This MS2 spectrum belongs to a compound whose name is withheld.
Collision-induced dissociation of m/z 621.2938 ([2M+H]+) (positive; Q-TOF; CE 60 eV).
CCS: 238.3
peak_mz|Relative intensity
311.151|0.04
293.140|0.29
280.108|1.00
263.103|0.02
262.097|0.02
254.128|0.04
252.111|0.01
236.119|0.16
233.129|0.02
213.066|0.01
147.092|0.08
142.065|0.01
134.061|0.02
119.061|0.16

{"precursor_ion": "C34H37N8O4+", "fragments": "311.151 C17H19N4O2+, 293.140 C17H17N4O+, 280.108 C16H14N3O2+, 254.128 C15H16N3O+, 236.119 C15H14N3+, 147.092 C9H11N2+, 119.061 C7H7N2+", "formula": "C17H18N4O2", "rdbe": "11", "smiles": "c1(C)ccc(C(=O)NC)cc1NC(=O)c1ccnc(C2CC2)n1", "name": "2-cyclopropyl-N-[2-methyl-5-(methylcarbamoyl)phenyl]pyrimidine-4-carboxamide"}
